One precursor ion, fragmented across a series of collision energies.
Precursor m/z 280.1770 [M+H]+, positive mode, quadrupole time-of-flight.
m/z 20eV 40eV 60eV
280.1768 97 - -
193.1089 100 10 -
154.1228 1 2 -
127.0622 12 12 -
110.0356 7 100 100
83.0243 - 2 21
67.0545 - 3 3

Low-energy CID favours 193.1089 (C9H13N4O+), whereas high-energy CID favours 110.0356 (C4H4N3O+).
Interpreted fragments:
193.1089 C9H13N4O+; 127.0622 C4H7N4O+; 110.0356 C4H4N3O+
Elemental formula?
C13H21N5O2
SMILES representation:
Cn1ncc(C(=O)NC2CCCC2N2CCC(O)C2)n1
What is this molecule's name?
N-[(1R,2S)-2-(3-hydroxypyrrolidin-1-yl)cyclopentyl]-2-methyl-2H-1,2,3-triazole-4-carboxamide
